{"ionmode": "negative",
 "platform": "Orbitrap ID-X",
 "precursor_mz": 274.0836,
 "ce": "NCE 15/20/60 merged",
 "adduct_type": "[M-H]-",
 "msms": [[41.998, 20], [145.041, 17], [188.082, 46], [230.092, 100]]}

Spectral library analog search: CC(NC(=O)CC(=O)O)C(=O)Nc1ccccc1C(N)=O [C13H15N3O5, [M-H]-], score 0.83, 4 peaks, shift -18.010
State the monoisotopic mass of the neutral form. 275.0906
Suggest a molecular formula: C13H13N3O4
Are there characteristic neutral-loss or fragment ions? 41.998 = cyanate
Structure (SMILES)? CC(NC(=O)CC(=O)O)c1nc(=O)c2ccccc2[nH]1
